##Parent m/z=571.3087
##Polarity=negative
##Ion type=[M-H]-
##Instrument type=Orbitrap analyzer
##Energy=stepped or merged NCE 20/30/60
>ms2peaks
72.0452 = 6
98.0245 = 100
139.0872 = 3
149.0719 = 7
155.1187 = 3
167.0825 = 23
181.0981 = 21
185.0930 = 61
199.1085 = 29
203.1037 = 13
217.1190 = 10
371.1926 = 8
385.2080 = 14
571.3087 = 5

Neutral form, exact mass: 572.3170
State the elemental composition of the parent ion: C25H43N6O9-
Candidate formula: C25H44N6O9
RDBE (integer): 7
Which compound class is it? Phenylpropanoids and polyketides > Macrolactams
State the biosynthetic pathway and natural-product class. Amino acids and Peptides / Oligopeptides / Cyclic peptides
List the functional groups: lactam
Proposed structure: O=C1CCC(=O)N(O)CCCCCNC(=O)CCC(=O)N(O)CCCCNC(=O)CCC(=O)N(O)CCCCN1
Structure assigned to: Desferrioxamine X1
Documented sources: Streptomyces olivaceus
